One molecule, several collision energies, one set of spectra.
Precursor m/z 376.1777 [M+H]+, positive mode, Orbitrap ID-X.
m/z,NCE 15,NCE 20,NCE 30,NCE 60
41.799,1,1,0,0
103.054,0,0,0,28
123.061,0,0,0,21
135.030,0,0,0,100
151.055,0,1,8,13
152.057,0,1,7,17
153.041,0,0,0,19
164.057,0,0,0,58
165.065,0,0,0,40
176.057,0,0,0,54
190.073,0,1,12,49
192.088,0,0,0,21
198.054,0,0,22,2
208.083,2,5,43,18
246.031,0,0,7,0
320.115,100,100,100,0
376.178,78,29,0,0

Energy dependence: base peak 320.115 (C14H15FN5O3+) at low CE -> 135.030 (C5H3N4O+) at high CE.
Q: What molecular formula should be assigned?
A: C18H22FN5O3
Q: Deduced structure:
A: c1nn(C(C)(C)C)c2nc(NCC(O)COc3ccc(F)cc3)[nH]c(=O)c12
